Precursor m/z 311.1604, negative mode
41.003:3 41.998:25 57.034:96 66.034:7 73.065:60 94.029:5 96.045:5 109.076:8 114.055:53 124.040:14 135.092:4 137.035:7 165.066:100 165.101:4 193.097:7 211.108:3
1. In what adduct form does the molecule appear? [M-H]-
2. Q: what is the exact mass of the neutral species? 312.1685
3. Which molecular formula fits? C15H24N2O5
4. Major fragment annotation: 165.066 C8H9N2O2-; 124.040 C6H6NO2-; 114.055 C5H8NO2-; 109.076 C6H9N2-; 73.065 C4H9O-; 66.034 C4H4N-; 57.034 C3H5O-; 41.998 CNO-
5. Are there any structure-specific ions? 41.998 = cyanate
6. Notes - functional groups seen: carboxylic acid, amide, carbamate, pyrrolidine
7. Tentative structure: CC(C)(C)OC(=O)N1CCCC1C(=O)N1CCCC1C(=O)O
8. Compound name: Boc-Pro-Pro-OH
9. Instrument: Orbitrap ID-X
10. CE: NCE 60
